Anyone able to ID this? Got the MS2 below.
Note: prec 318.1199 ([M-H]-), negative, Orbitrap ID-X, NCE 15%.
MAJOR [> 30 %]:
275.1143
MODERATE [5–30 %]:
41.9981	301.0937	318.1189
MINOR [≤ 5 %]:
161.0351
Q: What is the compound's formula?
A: C14H17N5O4
Q: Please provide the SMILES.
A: C(=O)(NC(N)=O)c1cccc(NC(=O)CN2CCCNC2=O)c1
